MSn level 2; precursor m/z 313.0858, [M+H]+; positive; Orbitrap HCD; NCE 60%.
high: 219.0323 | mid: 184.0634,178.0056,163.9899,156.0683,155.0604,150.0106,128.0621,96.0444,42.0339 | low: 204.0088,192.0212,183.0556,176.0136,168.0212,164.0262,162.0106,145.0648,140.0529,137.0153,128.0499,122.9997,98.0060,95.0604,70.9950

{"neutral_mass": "312.0778", "fragments": "219.0323 C11H8ClN2O+; 156.0683 C10H8N2+; 155.0604 C10H7N2+; 95.0604 C5H7N2+", "formula": "C16H13ClN4O", "rdbe": "12", "smiles": "Cn1cc(C(=O)Nc2ccncc2)c(-c2ccccc2Cl)n1"}
